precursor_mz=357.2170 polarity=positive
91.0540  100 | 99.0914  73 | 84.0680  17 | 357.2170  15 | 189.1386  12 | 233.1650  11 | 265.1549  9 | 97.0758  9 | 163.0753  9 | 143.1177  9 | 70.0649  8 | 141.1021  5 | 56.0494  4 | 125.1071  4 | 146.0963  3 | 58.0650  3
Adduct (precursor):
[M+H]+
Provide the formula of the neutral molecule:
C21H28N2O3
Main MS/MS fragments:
99.0914 C5H11N2+, 91.0540 C7H7+, 84.0680 C4H8N2+
Instrument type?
Orbitrap ID-X
Which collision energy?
NCE 45
